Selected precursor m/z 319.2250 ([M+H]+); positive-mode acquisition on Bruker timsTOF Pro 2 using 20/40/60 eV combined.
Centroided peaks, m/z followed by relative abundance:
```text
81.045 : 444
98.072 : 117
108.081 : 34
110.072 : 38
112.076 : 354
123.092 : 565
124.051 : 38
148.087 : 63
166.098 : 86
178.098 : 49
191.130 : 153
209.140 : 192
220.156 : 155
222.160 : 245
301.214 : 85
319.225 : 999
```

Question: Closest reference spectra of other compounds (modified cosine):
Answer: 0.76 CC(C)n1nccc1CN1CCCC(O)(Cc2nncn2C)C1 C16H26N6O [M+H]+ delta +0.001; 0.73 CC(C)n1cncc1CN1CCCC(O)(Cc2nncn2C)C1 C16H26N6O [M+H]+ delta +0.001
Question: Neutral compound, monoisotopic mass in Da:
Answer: 318.2168
Question: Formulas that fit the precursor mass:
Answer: C13H27FN6O2 (-0.7 ppm), C16H26N6O (+2.9 ppm), C18H32F2S (-4.9 ppm), C20H30O3 (-5.6 ppm), C15H30N2O5 (+7.1 ppm); 14 CHNOPSFCl formulas within 10 ppm
Question: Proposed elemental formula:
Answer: C16H26N6O
Question: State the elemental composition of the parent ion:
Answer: C16H27N6O+
Question: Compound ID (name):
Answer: 3-[(4-methyl-4H-1,2,4-triazol-3-yl)methyl]-1-{[1-(propan-2-yl)-1H-imidazol-2-yl]methyl}piperidin-3-ol
Question: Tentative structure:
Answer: CC(C)n1ccnc1CN1CCCC(O)(Cc2nncn2C)C1
